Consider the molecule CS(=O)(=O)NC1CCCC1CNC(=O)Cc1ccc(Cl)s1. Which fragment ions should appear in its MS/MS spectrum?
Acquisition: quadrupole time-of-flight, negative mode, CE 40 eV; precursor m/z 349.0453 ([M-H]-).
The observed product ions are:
78.9728 / 0.05
78.9861 / 0.05
93.9964 / 0.34
97.0118 / 0.13
104.0143 / 0.07
122.9918 / 0.04
136.9931 / 0.09
138.0021 / 0.65
140.0182 / 0.28
146.0610 / 0.08
160.0437 / 0.51
172.0444 / 0.15
181.0554 / 0.03
189.0710 / 0.05
191.0859 / 1.00
207.0694 / 0.03
207.0958 / 0.03
218.0633 / 0.05
234.0832 / 0.15
235.0914 / 0.04
Ion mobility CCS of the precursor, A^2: 179.1
